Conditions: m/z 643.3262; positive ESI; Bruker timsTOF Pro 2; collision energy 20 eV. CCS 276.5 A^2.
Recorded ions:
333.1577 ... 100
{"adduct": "[2M+Na]+", "formula": "C19H22N2O2"}
